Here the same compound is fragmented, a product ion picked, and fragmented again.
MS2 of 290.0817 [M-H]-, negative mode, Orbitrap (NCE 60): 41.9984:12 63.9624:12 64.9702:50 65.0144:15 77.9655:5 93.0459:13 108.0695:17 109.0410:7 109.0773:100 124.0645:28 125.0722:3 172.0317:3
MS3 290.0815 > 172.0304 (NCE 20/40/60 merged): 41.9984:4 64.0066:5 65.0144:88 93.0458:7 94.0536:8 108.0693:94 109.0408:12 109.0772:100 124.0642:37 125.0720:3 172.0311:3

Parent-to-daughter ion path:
C10H16N3O5S- -(C4H8NO3)-> C6H8N2O2S-
Question: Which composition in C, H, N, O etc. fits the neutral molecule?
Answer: C10H17N3O5S
Question: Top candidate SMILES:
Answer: C(COC)(NS(=O)(=O)c1cnc(C(C)C)[nH]1)C(=O)O
